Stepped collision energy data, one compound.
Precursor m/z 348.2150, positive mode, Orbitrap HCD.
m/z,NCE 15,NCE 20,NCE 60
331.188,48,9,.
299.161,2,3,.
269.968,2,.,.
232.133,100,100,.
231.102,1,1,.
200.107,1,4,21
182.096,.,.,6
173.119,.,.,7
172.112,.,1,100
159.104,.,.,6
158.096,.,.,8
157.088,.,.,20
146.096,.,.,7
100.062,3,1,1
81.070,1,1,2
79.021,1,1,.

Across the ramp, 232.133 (C14H18NO2+) is the base peak at the low end and 172.112 (C12H14N+) at the high end.
{"adduct": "[M+NH4]+", "fragments": "331.188 C16H23N6O2+, 232.133 C14H18NO2+, 200.107 C13H14NO+, 172.112 C12H14N+, 157.088 C11H11N+", "formula": "C16H22N6O2", "smiles": "COC(=O)N1CCCC(Nc2nnn(C)n2)c2cc(C)cc(C)c21"}
